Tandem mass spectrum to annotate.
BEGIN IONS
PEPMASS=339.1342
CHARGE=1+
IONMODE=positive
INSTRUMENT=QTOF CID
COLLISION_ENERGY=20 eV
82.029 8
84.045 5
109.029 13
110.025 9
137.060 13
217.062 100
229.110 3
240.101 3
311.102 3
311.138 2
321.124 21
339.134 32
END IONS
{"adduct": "[M+H]+", "formula": "C19H18N2O4", "smiles": "CCOc1ccc(Oc2ccccc2NC(=O)c2cc(C)no2)cc1"}
